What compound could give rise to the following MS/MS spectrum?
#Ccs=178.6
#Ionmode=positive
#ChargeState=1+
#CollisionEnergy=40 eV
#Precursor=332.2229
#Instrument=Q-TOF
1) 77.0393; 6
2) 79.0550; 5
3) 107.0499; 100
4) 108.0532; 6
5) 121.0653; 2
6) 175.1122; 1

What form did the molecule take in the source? [M+H]+
What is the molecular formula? C20H29NO3
Structure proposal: c1ccc(OC2CCCC2)c(CN2CCOC3(CCOCC3)C2)c1
Annotated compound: 4-{[2-(cyclopentyloxy)phenyl]methyl}-1,9-dioxa-4-azaspiro[5.5]undecane
